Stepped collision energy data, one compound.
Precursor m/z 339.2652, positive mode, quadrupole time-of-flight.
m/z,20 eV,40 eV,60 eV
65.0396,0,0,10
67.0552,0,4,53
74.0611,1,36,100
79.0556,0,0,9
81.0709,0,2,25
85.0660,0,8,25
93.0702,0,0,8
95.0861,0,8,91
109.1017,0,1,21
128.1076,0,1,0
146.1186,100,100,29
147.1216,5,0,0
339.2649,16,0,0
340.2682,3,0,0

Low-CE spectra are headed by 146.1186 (C7H16NO2+); high-CE spectra are headed by 74.0611 (C3H8NO+).
The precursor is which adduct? [M+H]+
Assign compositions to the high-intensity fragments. 146.1186 C7H16NO2+, 109.1017 C8H13+, 95.0861 C7H11+, 85.0660 C5H9O+, 81.0709 C6H9+, 74.0611 C3H8NO+, 67.0552 C5H7+
State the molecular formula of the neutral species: C19H34N2O3
Molecular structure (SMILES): O=C(NC1CCC2(CCCCC2)CC1)N(CCO)C1CCOCC1
